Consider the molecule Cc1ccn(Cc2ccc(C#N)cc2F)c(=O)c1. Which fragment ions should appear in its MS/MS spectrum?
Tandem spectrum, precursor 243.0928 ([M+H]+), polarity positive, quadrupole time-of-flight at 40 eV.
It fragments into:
107.0297 (26)(C7H4F+) 134.0409 (100)(C8H5FN+)
